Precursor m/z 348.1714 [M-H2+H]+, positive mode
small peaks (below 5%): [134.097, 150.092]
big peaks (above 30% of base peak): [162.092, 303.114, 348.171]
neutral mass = 349.1790
candidate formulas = C15H29Cl2N5 (-0.7 ppm), C21H23N3O2 (+2.1 ppm), C13H27N5O4S (+4.0 ppm), C10H23N9O5 (-7.0 ppm), C11H27N9S2 (-9.5 ppm); 39 CHNOPSFCl formulas within 10 ppm
formula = C21H23N3O2
precursor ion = C21H22N3O2+
smiles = CN(C)C(=O)c1ccc(CNC(=O)c2cccc(N3CC=CC3)c2)cc1
name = 3-(2,5-dihydro-1H-pyrrol-1-yl)-N-{[4-(dimethylcarbamoyl)phenyl]methyl}benzamide
instrument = Bruker timsTOF Pro 2
collision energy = 20 eV
ccs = 192.9
